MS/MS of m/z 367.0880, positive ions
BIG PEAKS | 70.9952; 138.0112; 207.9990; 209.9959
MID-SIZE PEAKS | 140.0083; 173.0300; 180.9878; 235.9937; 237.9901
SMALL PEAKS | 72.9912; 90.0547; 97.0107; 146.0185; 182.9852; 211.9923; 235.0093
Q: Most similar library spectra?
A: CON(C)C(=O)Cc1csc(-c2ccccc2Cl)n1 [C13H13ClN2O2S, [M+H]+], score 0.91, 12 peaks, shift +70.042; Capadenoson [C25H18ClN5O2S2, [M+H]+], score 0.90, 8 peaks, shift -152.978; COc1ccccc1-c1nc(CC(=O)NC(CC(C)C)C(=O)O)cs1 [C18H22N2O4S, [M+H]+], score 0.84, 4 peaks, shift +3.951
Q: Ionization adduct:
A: [M+H]+
Q: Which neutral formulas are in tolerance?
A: C12H16F2N4O5S (-0.6 ppm), C17H19ClN2O3S (+0.6 ppm), C14H17ClF6O2 (-3.8 ppm), C9H20F2N4O5S2 (-9.8 ppm), C11H11FN10O2S (+9.8 ppm); 154 CHNOPSFCl formulas within 10 ppm
Q: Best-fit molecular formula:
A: C17H19ClN2O3S
Q: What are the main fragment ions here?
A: 235.9937 C11H7ClNOS+; 207.9990 C10H7ClNS+; 173.0300 C10H7NS+
Q: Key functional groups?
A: ester; amide; benzene ring; thiazole; aryl chloride
Q: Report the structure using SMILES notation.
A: CC(C)OC(=O)CCNC(=O)Cc1csc(-c2ccc(Cl)cc2)n1
Q: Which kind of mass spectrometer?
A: Bruker timsTOF Pro 2
Q: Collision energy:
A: 60 eV
Q: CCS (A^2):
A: 193.4
